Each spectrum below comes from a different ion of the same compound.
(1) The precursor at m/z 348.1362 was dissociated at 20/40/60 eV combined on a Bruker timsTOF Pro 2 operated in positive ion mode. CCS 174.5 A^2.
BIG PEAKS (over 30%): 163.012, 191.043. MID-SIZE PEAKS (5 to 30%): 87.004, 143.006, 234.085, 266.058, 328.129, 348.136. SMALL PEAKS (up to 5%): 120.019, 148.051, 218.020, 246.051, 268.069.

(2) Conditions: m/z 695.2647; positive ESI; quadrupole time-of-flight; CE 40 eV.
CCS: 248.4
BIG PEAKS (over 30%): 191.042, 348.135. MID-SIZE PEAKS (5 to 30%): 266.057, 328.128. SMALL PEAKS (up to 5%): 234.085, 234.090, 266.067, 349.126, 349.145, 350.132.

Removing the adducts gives 347.1289 from 348.1362 as [M+H]+; 347.1287 from 695.2647 as [2M+H]+.
What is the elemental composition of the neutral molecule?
C15H20F3N3OS
Annotate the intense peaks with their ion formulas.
from the [M+H]+ precursor, 266.058 C9H11F3N3OS+; 234.085 C9H11F3N3O+; 191.043 C7H6F3N2O+; 163.012 C5H2F3N2O+; 143.006 C5HF2N2O+
Any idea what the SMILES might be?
CCn1cc(C(=O)N2CCSC3CCCCC32)c(C(F)(F)F)n1
Give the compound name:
4-[1-ethyl-3-(trifluoromethyl)-1H-pyrazole-4-carbonyl]-octahydro-2H-1,4-benzothiazine
